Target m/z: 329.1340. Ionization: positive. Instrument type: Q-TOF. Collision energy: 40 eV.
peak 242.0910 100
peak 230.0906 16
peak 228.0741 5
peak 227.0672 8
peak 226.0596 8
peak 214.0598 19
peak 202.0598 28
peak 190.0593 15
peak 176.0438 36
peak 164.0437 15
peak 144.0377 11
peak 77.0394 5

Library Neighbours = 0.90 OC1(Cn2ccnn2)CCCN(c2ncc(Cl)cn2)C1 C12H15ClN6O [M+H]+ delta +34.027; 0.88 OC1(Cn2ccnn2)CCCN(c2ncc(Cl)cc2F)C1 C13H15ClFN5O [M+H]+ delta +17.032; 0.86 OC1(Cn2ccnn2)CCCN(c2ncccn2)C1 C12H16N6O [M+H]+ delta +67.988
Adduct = [M+H]+
Formula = C13H15F3N6O
Fragments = 242.0910 C11H11F3N3+, 230.0906 C10H11F3N3+, 226.0596 C10H7F3N3+, 214.0598 C9H7F3N3+, 202.0598 C8H7F3N3+, 190.0593 C7H7F3N3+, 176.0438 C6H5F3N3+, 164.0437 C5H5F3N3+
Smiles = OC1(Cn2ccnn2)CCCN(c2nccc(C(F)(F)F)n2)C1
